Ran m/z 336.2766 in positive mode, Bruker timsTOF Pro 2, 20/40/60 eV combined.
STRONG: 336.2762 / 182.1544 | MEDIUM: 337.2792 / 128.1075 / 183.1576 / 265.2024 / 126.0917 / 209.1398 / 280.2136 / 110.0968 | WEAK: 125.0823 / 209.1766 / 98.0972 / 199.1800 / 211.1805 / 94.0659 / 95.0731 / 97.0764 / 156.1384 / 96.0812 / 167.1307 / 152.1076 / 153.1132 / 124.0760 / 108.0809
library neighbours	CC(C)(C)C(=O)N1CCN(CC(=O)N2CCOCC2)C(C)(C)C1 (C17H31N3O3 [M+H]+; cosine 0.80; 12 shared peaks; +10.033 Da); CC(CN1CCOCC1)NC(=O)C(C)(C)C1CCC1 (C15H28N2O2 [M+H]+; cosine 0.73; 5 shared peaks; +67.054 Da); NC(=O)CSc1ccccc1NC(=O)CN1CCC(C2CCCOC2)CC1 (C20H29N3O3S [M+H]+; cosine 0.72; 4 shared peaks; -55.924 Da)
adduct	[M+H]+
candidate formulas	C18H33N5O (+2.4 ppm), C17H38ClN3O (-3.0 ppm), C15H37N5OS (-7.6 ppm); 6 CHNOPSFCl formulas within 10 ppm
formula	C18H33N5O
fragments	280.2136 C14H26N5O+; 265.2024 C14H25N4O+; 209.1766 C11H21N4+; 182.1544 C11H20NO+; 128.1075 C7H14NO+; 126.0917 C7H12NO+; 125.0823 C5H9N4+; 110.0968 C7H12N+
neutral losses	C4H8 (butene) to 280.2136
smiles	CC(C)(C)C(=O)N1CCN(Cc2cn(C(C)(C)C)nn2)C(C)(C)C1
name	1-{4-[(1-tert-butyl-1H-1,2,3-triazol-4-yl)methyl]-3,3-dimethylpiperazin-1-yl}-2,2-dimethylpropan-1-one
